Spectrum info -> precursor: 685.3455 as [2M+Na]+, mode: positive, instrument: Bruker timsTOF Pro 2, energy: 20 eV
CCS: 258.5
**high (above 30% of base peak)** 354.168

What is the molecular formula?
C19H25NO4
Identify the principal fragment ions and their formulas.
354.168 C19H25NNaO4+
